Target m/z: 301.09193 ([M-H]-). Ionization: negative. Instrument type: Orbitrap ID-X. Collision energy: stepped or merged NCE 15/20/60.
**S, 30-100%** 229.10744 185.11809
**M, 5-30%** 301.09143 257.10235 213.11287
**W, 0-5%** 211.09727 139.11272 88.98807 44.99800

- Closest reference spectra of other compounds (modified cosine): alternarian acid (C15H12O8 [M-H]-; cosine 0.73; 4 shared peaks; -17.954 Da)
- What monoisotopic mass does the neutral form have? 302.1002
- What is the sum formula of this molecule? C13H18O8
- Parent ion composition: C13H17O8-
- Label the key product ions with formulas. 257.10235 C12H17O6-; 229.10744 C11H17O5-; 213.11287 C11H17O4-; 185.11809 C10H17O3-; 44.99800 CHO2-
- What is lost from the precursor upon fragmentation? CO2 (carbon dioxide) to 257.10235
- Based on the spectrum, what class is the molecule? Organic acids and derivatives > Carboxylic acids and derivatives > Tetracarboxylic acids and derivatives
- What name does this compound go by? 2-methylidene-3-(6-oxalooxyhexyl)butanedioic acid
- Which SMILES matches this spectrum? C=C(C(=O)O)C(CCCCCCOC(=O)C(=O)O)C(=O)O
